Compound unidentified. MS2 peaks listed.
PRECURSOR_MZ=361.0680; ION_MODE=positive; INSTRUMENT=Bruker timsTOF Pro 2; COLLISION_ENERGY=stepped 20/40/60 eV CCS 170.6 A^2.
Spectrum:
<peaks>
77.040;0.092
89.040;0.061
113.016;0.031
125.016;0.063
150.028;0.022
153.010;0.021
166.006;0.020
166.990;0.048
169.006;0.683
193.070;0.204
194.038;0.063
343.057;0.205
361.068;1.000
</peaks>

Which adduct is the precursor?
[M+H]+
Q: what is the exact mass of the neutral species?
360.0601
Precursor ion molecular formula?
C14H13ClF3N4O2+
Give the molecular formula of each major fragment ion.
343.057 C14H11ClF3N4O+, 193.070 C6H8F3N4+, 169.006 C8H6ClO2+, 166.990 C8H4ClO2+
Give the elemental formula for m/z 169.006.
C8H6ClO2+
What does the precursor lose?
H2O (water) to 343.057
Identify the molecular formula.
C14H12ClF3N4O2
What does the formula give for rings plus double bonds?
9
Structural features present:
carboxylic acid; tertiary amine; benzene ring; trifluoromethyl; aryl chloride
Annotation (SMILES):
O=C(O)c1cccc(Cl)c1CN1CCn2c(nnc2C(F)(F)F)C1
